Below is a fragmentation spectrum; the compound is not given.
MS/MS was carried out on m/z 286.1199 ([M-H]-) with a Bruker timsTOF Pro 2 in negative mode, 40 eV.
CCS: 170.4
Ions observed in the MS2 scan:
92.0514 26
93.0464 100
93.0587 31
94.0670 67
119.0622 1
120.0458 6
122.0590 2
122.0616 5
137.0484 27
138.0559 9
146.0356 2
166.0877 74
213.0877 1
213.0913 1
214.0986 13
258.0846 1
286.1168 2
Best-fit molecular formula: C15H17N3O3
Suggested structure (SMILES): O=C(Nc1cccnc1)c1[nH]c(C)c(C(=O)OCC)c1C
